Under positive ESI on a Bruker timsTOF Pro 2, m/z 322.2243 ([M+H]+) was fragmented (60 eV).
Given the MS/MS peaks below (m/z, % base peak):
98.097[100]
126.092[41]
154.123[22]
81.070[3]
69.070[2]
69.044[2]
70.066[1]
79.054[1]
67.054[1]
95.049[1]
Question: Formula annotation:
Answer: C16H27N5O2
Question: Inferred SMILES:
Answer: CC(Cn1ccnc1)NC(=O)NCCCN1CCCCCC1=O
